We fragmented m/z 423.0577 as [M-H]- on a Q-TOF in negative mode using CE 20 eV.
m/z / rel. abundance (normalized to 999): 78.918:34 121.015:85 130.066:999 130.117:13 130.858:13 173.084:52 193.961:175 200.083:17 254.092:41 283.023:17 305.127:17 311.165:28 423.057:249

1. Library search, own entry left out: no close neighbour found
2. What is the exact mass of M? 424.0647
3. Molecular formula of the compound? C19H17BrN6O
4. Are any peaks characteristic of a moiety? 78.918 = bromide
5. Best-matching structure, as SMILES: Cc1ccc(Cc2nnn(Cc3nc(Cc4cccc(Br)c4)no3)n2)cc1
